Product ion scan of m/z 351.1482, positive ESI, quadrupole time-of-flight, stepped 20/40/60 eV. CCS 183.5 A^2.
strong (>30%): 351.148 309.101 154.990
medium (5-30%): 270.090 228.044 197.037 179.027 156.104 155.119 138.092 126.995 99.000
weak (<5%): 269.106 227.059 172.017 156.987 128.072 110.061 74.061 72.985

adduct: [M+H]+
neutral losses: C3H6 (propene) to 309.101
formula: C18H23ClN2O3
groups: amide, benzene ring, aryl chloride
smiles: CC(C)Oc1ccc(Cl)cc1C(=O)N1CC(NC(=O)C2CCC2)C1
